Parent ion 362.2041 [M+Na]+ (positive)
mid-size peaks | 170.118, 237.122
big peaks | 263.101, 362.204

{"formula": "C17H29N3O4", "smiles": "CCOC(=O)C1CCCN(CC(=O)NC(=O)NC2CCCCC2)C1", "instrument": "Bruker timsTOF Pro 2", "collision_energy": "20 eV", "ccs": "196.5"}
